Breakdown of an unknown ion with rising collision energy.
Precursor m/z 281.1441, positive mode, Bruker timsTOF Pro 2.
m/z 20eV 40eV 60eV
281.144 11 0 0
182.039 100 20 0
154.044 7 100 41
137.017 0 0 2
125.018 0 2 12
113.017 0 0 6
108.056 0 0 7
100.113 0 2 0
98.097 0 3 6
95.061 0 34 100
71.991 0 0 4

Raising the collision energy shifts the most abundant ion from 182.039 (C7H8N3OS+) to 95.061 (C5H7N2+).
Which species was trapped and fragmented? [M+H]+. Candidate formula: C13H20N4OS. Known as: 2-[(4-amino-6-methylpyrimidin-2-yl)sulfanyl]-1-(azepan-1-yl)ethan-1-one. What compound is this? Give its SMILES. Cc1cc(N)nc(SCC(=O)N2CCCCCC2)n1.
